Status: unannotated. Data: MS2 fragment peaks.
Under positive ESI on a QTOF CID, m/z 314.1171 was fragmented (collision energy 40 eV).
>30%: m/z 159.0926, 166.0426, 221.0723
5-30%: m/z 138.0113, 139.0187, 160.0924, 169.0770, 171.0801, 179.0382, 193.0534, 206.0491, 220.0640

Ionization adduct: [M+H]+
Mass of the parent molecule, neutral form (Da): 313.1094
Identify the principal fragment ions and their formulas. 221.0723 C11H12ClN3+, 206.0491 C10H9ClN3+, 179.0382 C9H8ClN2+
What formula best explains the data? C16H16ClN5
Contained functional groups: aniline nitrogen, benzene ring, pyrazole, pyrimidine, aryl chloride
Output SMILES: CCc1c(NCc2ncccn2)cnn1-c1ccc(Cl)cc1
